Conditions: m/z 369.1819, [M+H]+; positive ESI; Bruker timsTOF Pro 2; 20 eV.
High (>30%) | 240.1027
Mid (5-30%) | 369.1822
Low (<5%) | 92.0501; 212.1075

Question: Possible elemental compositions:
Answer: C15H30Cl2N4O2 (+0.1 ppm), C21H24N2O4 (+2.8 ppm), C11H22F2N8O4 (+3.8 ppm), C18H28N2O4S (-6.4 ppm), C21H27ClF2O (+7.5 ppm); 66 CHNOPSFCl formulas within 10 ppm
Question: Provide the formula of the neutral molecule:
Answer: C21H24N2O4
Question: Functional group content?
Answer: carboxylic acid, amide, benzene ring, pyridine, piperidine
Question: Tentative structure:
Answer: Cc1cc(C(=O)N2CCCC(C(=O)O)C2)cc(C)c1OCc1cccnc1
